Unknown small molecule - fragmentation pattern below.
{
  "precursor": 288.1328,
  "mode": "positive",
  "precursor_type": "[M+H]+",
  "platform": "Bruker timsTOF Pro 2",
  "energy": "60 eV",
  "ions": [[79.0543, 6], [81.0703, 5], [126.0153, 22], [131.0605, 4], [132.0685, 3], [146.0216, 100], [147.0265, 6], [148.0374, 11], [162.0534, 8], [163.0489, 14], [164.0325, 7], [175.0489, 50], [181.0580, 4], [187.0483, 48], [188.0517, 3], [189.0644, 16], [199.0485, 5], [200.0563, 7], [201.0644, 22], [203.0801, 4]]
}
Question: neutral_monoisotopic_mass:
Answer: 287.1245
Question: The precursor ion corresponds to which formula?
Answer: C13H17F3N3O+
Question: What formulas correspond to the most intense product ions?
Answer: 201.0644 C9H8F3N2+, 189.0644 C8H8F3N2+, 187.0483 C8H6F3N2+, 175.0489 C7H6F3N2+, 163.0489 C6H6F3N2+, 148.0374 C6H5F3N+, 146.0216 C6H3F3N+, 126.0153 C6H2F2N+
Question: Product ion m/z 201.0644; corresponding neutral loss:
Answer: C4H9NO
Question: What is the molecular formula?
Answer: C13H16F3N3O
Question: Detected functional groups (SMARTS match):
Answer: amide; aniline nitrogen; pyridine; piperidine; trifluoromethyl
Question: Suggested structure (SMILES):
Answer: CC1CCC(C(N)=O)CN1c1cc(C(F)(F)F)ccn1
Question: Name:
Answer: 6-methyl-1-[4-(trifluoromethyl)pyridin-2-yl]piperidine-3-carboxamide
